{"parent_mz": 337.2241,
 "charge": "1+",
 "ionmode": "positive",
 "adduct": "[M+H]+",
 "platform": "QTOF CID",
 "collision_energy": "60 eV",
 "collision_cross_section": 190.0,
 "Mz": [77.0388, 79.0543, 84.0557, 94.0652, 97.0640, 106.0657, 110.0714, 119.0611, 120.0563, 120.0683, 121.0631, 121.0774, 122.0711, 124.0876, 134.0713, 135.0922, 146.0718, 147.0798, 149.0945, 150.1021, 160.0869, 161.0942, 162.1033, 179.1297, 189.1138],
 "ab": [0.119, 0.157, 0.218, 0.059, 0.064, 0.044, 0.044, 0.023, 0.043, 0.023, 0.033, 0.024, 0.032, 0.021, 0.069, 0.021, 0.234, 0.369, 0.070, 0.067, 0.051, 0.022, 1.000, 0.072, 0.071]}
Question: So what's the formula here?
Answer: C17H28N4O3
Question: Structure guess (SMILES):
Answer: Cn1cnnc1C1CC(O)C(CNC(=O)COCC2CCCC2)C1
